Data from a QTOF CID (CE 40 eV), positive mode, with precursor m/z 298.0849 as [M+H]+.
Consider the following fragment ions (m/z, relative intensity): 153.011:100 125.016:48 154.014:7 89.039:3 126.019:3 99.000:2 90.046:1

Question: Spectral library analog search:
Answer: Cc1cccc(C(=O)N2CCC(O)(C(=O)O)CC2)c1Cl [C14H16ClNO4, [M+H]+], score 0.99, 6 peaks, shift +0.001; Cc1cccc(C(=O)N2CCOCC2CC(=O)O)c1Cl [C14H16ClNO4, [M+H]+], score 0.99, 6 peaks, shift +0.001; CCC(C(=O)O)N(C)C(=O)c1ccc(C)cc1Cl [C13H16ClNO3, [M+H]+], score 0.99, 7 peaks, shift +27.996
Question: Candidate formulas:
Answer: C10H17FNO6P (-0.4 ppm), C14H16ClNO4 (+2.8 ppm), C12H13ClFN5O (-5.5 ppm), C9H13F6NO3 (-7.9 ppm), C7H13ClFN7O3 (+8.0 ppm); 47 CHNOPSFCl formulas within 10 ppm
Question: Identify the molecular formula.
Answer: C14H16ClNO4
Question: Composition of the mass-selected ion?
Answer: C14H17ClNO4+
Question: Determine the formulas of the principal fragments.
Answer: 153.011 C8H6ClO+; 125.016 C7H6Cl+; 89.039 C7H5+
Question: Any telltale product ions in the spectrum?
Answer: 125.016 = chlorobenzyl
Question: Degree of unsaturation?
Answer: 7
Question: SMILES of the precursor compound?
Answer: Cc1ccc(C(=O)N2CCC(O)(C(=O)O)CC2)cc1Cl
